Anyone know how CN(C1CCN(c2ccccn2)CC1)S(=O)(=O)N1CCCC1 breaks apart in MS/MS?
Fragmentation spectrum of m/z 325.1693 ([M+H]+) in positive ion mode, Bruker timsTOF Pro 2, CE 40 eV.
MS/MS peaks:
# m/z,RA,label
78.035,5,C5H4N+
107.061,100,C6H7N2+
133.077,20,C8H9N2+
159.092,2,C10H11N2+
161.108,29,C10H13N2+
Ion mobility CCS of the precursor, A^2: 170.4
